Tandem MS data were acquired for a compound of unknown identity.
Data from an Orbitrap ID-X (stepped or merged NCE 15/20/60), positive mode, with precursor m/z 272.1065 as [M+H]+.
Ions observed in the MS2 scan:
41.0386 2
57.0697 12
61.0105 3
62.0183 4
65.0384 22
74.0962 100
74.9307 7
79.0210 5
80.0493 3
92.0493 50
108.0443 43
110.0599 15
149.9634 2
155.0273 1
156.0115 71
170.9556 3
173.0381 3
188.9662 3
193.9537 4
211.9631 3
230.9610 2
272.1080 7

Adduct [M+H]+ -> M = 272.1065 - 1.0073 = 271.0992 Da
How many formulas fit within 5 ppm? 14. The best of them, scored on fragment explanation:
C9H11F2N7O -0.3 ppm, 90%
C11H17N3O3S +0.6 ppm, 93%
C19H13NO -1.8 ppm, 70%
C6H18ClN7OS +3.8 ppm, 56%
m/z 155.0273: C6H7N2OS+ (C11H17N3O3S); unassigned (C9H11F2N7O).
Consensus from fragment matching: C11H17N3O3S (+0.6 ppm error, RDBE 5).
Fragment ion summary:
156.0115 C6H6NO2S+, loss of C5H12N2O
92.0493 C6H6N+, loss of C5H12N2O3S
74.0962 C4H12N+, loss of C7H6N2O3S
57.0697 C4H9+, loss of C7H9N3O3S; butyl cation
Product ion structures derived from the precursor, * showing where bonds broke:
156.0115 *S(=O)(=O)c1ccc(N)cc1
92.0493 *c1ccc(N)cc1
74.0962 *NCCCC
57.0697 *CCCC
Identified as Carbutamide (C11H17N3O3S); SMILES: CCCCNC(=O)NS(=O)(=O)c1ccc(N)cc1
Name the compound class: Benzene and substituted derivatives / Benzenesulfonamides
